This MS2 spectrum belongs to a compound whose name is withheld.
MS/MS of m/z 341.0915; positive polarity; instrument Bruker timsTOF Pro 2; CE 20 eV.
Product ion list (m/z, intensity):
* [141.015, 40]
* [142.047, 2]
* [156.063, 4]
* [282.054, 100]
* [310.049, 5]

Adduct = [M+H]+
Formula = C16H12F4N2O2
Smiles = c1(F)cc(F)cc(C(=O)NC(C(=O)NC)c2ccc(F)c(F)c2)c1
